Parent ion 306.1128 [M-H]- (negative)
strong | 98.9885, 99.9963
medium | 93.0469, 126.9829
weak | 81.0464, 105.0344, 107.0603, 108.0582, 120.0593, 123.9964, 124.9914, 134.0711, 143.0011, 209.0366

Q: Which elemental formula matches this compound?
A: C14H18ClN5O
Q: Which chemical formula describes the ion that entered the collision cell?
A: C14H17ClN5O-
Q: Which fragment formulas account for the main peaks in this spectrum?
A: 209.0366 C9H8ClN3O-, 107.0603 C6H7N2-, 99.9963 C4H3ClN-, 98.9885 C4H2ClN-
Q: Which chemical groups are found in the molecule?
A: amide; tertiary amine; piperazine; imidazole; aryl chloride
Q: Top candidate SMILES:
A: CN1CCN(C(=O)c2cc(Cl)c[nH]2)CC1c1nccn1C
Q: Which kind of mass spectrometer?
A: Bruker timsTOF Pro 2
Q: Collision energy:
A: 60 eV
Q: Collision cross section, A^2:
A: 171.0
